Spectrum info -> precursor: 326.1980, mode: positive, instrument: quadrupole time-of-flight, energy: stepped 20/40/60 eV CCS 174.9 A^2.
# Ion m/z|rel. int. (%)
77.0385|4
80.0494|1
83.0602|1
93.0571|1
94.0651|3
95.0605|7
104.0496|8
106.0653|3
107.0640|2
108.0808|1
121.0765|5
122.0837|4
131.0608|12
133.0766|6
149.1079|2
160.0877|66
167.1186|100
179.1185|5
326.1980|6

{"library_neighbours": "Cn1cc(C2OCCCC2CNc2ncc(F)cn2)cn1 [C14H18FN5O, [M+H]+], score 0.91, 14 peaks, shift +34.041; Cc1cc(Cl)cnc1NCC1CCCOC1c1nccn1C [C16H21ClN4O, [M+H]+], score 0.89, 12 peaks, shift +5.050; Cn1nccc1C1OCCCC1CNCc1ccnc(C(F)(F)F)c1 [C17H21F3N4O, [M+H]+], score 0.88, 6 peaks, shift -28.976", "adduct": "[M+H]+", "neutral_mass": "325.1903", "formula": "C18H23N5O", "groups": "nitrile; pyridine; pyrazole", "name": "4,6-dimethyl-2-({[(2R,3S)-2-(1-methyl-1H-pyrazol-5-yl)oxan-3-yl]methyl}amino)pyridine-3-carbonitrile", "smiles": "n1ccc(C2OCCCC2CNc2nc(C)cc(C)c2C#N)n1C"}
